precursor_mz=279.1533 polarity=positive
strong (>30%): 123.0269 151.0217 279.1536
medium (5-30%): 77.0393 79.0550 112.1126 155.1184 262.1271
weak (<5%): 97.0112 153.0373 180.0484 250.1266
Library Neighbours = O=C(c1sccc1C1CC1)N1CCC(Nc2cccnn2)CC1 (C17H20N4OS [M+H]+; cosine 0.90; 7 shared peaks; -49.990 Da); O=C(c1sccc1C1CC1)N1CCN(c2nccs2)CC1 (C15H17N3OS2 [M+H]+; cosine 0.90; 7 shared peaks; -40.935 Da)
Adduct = [M+H]+
Neutral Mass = 278.1453
Candidate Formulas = C15H22N2OS (+2.7 ppm), C7H18F4N6O (-6.5 ppm), C8H19FN8S (+8.2 ppm); 18 CHNOPSFCl formulas within 10 ppm
Formula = C15H22N2OS
Precursor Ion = C15H23N2OS+
Groups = amide, primary amine, piperidine, thiophene
Smiles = N1(C(=O)c2sccc2C2CC2)CCCC(C(C)N)C1
Instrument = Bruker timsTOF Pro 2
Collision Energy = stepped 20/40/60 eV
Ccs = 164.9
